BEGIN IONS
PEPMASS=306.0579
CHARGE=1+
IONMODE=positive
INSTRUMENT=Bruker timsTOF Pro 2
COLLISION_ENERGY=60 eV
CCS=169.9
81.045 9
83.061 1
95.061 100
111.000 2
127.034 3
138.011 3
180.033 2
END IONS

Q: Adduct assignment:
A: [M+H]+
Q: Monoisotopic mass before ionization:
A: 305.0502
Q: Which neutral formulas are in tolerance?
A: C13H12ClN5S (+1.4 ppm), C9H13FN5O2PS (-1.8 ppm), C8H16ClNO9 (-2.4 ppm), C11H14ClFN3O2P (+3.3 ppm); 64 CHNOPSFCl formulas within 10 ppm
Q: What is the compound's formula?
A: C13H12ClN5S
Q: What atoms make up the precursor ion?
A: C13H13ClN5S+
Q: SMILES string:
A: Cn1ccnc1CSc1nnc(-c2ccc(Cl)cc2)[nH]1
